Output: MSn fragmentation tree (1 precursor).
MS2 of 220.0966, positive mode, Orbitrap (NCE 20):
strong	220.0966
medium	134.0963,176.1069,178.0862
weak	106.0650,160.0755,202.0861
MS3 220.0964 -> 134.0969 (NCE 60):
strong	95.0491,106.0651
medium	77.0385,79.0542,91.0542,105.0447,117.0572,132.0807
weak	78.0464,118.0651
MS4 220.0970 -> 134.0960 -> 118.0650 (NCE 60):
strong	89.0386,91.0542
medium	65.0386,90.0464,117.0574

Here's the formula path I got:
C12H14NO3+ -(C3H2O3)-> C9H12N+ -(CH4)-> C8H8N+
ADDUCT	[M+H]+
FORMULA	C12H13NO3
SMILES	c1c(C(=O)O)ccc2c1CCCN2C(C)=O
